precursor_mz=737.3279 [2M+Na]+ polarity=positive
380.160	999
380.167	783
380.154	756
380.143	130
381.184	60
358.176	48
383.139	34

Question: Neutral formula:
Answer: C19H23N3O4
Question: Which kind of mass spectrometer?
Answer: Bruker timsTOF Pro 2
Question: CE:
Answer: 40 eV
Question: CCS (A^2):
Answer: 254.2
